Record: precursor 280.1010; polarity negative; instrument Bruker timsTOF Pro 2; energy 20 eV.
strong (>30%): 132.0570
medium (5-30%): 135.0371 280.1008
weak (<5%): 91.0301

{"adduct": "[M-H]-", "formula": "C15H12FN5", "fragments": "135.0371 C7H4FN2-; 132.0570 C7H6N3-", "smiles": "N#Cc1ccc(NCCc2nnc3ccccn23)c(F)c1"}
